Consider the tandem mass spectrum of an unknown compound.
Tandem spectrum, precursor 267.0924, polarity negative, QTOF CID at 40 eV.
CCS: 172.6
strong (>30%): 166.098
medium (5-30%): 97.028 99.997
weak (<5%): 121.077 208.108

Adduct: [M-H]-
Formula: C11H16N4O2S
Smiles: CC(=O)NC(C(=O)Nc1nncs1)C1CCCC1
